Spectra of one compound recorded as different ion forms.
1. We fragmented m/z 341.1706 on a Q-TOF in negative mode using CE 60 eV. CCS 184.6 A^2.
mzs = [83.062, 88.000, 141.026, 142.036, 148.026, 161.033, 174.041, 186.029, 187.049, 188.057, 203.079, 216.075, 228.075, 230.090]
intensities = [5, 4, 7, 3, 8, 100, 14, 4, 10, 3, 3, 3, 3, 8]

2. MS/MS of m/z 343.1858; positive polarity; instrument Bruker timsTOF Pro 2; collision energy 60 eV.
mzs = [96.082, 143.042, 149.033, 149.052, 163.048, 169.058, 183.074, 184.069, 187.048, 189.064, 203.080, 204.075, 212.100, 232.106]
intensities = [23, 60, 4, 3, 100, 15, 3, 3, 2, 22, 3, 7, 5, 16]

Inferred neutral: 342.1779 from 341.1706 as [M-H]-; 342.1785 from 343.1858 as [M+H]+
{"formula": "C15H21F3N6", "fragments": "from the [M-H]- precursor, 230.090 C10H11F3N3-; 187.049 C8H6F3N2-; 174.041 C7H5F3N2-; 161.033 C6H4F3N2-; 148.026 C5H3F3N2-", "smiles": "C(C)Cn1ncnc1CN1CCCC(c2ncc(C(F)(F)F)[nH]2)C1"}
